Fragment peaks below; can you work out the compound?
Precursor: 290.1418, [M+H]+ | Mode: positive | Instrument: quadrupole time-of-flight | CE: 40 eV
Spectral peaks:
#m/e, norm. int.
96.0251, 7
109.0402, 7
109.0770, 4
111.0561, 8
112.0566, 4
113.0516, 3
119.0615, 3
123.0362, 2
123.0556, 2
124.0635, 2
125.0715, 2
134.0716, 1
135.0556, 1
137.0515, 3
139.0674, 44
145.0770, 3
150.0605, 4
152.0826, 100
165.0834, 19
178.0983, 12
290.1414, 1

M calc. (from [M+H]+): 290.1418 - 1.0073 = 289.1345 Da
Formula: C14H16FN5O, +2.2 ppm, RDBE 9 (one of 21 candidates at 10 ppm).
Sub-formulas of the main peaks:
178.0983 C9H12N3O+, loss of C5H5FN2
165.0834 C9H10FN2+, loss of C5H7N3O
152.0826 C7H10N3O+, loss of C7H7FN2
150.0605 C8H7FN2+, loss of C6H10N3O
139.0674 C7H8FN2+, loss of C7H9N3O
111.0561 C5H7N2O+, loss of C9H10FN3
109.0402 C5H5N2O+, loss of C9H12FN3
96.0251 C5H3FN+, loss of C9H14N4O
Substructures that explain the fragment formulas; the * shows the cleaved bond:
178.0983 *CCN(CC*)c1nc(C)cc(O)n1
165.0834 *CCN(CC*)c1ncccc1F
111.0561 *c1nc(C)cc(O)n1
109.0402 *c1nc(C)cc(O)n1
Here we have 2-[4-(3-fluoropyridin-2-yl)piperazin-1-yl]-6-methylpyrimidin-4-ol, C14H16FN5O, whose SMILES is Cc1cc(O)nc(N2CCN(c3ncccc3F)CC2)n1.
